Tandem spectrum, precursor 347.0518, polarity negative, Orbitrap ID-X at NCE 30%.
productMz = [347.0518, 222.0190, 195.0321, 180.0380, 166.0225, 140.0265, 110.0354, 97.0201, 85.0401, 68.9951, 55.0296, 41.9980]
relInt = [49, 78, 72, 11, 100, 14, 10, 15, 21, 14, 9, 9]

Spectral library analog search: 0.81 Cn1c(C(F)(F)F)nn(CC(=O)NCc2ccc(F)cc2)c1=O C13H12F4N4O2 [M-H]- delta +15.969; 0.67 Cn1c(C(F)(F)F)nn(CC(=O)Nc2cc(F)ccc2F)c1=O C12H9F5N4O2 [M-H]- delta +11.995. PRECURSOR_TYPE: [M-H]-. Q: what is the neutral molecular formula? C13H12ClF3N4O2. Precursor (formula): C13H11ClF3N4O2-. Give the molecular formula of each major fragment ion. 140.0265 C5H3FN3O-; 110.0354 C4H4N3O-; 68.9951 CF3-. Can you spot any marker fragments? 41.9980 = cyanate. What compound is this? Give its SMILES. Cn1c(C(F)(F)F)nn(CC(=O)Nc2ccc(C)c(Cl)c2)c1=O.
